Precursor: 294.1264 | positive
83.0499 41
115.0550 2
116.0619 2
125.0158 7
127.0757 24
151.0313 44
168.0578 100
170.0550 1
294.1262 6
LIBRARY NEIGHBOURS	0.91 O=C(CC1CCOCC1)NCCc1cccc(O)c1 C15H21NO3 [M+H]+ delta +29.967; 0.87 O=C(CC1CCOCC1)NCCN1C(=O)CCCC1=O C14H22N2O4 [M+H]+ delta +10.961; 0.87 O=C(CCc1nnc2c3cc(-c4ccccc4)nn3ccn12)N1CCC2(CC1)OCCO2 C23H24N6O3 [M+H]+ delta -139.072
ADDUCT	[M+H]+
FORMULA	C16H20ClNO2
SMILES	O=C(CC1CCOCC1)NC1CC1c1ccc(Cl)cc1
INSTRUMENT	Bruker timsTOF Pro 2
COLLISION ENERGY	20 eV
CCS	176.9
